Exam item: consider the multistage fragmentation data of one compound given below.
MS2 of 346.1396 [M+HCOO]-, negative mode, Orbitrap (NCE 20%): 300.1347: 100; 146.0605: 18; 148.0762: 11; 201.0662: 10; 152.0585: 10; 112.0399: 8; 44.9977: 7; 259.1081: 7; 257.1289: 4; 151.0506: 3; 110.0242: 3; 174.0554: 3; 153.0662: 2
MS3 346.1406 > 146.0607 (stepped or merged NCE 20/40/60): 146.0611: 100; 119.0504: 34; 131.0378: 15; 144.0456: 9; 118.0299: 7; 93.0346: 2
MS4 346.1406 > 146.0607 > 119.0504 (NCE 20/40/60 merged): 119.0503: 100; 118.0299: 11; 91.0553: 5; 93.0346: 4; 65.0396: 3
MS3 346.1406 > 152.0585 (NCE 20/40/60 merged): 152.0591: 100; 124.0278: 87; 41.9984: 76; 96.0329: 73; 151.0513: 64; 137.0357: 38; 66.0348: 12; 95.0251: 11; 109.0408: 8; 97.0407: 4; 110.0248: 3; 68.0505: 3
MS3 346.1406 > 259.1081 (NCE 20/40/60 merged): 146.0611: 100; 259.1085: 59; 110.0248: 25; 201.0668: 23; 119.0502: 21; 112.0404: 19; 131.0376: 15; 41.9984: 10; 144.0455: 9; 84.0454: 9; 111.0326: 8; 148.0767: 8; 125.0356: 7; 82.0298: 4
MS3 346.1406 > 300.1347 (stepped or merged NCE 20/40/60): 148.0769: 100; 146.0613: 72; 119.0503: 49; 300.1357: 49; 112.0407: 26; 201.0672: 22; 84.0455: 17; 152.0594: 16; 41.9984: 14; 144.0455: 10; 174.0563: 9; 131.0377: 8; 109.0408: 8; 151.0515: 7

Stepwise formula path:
C17H20N3O5- -(C8H12N2O4)-> C9H8NO- -(CHN)-> C8H7O-
C17H20N3O5- -(C10H12NO3)-> C7H8N2O2-
C17H20N3O5- -(C3H5NO2)-> C14H15N2O3-
C17H20N3O5- -(CH2O2)-> C16H18N3O3-
FORMULA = C16H19N3O3
SMILES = CCc1onc(C)c1NC(=O)N1CCc2ccc(O)cc2C1
